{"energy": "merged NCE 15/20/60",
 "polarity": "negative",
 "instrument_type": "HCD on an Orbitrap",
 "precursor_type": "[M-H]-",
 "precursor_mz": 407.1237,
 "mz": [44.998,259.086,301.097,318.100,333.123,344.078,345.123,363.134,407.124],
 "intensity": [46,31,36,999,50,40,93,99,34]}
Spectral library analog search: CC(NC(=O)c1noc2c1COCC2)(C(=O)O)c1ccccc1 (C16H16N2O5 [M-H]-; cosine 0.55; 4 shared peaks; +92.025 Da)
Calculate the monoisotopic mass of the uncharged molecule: 408.1321
Possible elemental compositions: C17H29ClN2O3S2 (+0.4 ppm), C15H31ClFO5PS (+1.8 ppm), C22H20N2O6 (-2.8 ppm), C19H30Cl2O3S (+4.2 ppm), C10H26ClFN8O2S2 (+4.2 ppm); 99 CHNOPSFCl formulas within 5 ppm
Empirical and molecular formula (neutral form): C22H20N2O6
2D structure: C1(O)(CC)C(=O)OCc2c1cc1n(c2=O)C(OCCO)c2cc3ccccc3nc2-1
